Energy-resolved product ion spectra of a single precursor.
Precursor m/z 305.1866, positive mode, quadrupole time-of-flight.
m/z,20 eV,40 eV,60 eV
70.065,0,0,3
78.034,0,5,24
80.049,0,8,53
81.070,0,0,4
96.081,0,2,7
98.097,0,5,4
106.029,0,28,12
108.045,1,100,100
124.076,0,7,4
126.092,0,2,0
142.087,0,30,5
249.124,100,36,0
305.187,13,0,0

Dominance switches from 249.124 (C13H17N2O3+) to 108.045 (C6H6NO+) across the collision energy range.
Q: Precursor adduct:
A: [M+H]+
Q: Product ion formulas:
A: 249.124 C13H17N2O3+, 142.087 C7H12NO2+, 108.045 C6H6NO+, 106.029 C6H4NO+, 80.049 C5H6N+, 78.034 C5H4N+
Q: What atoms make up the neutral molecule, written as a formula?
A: C17H24N2O3
Q: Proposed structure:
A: C1CC(C(=O)OC(C)(C)C)C(C)N(C(=O)c2cccnc2)C1
